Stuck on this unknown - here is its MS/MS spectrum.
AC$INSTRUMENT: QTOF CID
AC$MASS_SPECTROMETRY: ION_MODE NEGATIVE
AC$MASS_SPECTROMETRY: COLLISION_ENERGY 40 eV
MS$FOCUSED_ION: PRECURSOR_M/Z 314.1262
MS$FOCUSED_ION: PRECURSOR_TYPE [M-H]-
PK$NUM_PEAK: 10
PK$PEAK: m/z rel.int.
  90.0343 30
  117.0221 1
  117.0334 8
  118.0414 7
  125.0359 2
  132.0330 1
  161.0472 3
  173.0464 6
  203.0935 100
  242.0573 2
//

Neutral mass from [M-H]-: 314.1262 + 1.0073 = 315.1335 Da.
10 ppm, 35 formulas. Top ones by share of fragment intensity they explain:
C15H17N5O3 +1.1 ppm, 100%
C9H18N9O2P +4.3 ppm, 100%
C13H14FN9 -6.8 ppm, 99%
C15H17F4N3 -7.6 ppm, 99%
C13H16F3N5O +8.8 ppm, 100%
Parsimony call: C15H17N5O3 (+1.1 ppm, RDBE 10) beats C9H18N9O2P, which covers the fragments equally but needs more heteroatom kinds.
Working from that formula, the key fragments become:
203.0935 C10H11N4O-, loss of C5H5NO2
173.0464 C8H5N4O-, loss of C7H11NO2
118.0414 C6H4N3-, loss of C9H12N2O3
The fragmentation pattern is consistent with CCCN(C(=O)c1ccc2[nH]nnc2c1)C1CC(=O)N(C)C1=O, formula C15H17N5O3.
